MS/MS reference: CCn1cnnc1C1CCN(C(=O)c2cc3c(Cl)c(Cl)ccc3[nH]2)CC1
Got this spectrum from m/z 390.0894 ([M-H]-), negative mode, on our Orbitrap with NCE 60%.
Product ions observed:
strong: m/z 183.9719
medium: m/z 41.9981 147.0670 147.9953 151.0983 182.9641 320.0359
weak: m/z 69.0453 122.0718 204.0088 211.9668 226.9777 238.9778 252.9934 293.0251 390.0891
